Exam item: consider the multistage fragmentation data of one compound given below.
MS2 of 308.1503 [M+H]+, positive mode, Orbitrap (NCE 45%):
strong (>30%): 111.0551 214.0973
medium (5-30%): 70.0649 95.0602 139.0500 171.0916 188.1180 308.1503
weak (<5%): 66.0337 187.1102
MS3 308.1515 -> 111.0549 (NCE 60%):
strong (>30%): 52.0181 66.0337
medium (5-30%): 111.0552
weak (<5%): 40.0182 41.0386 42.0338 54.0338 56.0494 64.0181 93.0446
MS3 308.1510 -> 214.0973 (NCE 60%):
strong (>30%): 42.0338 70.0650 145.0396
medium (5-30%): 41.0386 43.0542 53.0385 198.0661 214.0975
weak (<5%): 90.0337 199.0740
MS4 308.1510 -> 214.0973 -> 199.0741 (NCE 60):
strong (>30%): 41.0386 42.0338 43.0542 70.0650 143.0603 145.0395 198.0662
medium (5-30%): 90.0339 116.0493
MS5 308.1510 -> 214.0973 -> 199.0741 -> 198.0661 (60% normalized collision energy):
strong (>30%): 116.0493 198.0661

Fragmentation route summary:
C17H18N5O+ -(C5H6N2)-> C12H12N3O+ -(CH3)-> C11H9N3O+ -(H)-> C11H8N3O+
What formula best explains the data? C17H17N5O. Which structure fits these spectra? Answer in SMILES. Cc1cnc(C(=O)Nc2cccc(-c3nc(C)c(C)[nH]3)c2)cn1.
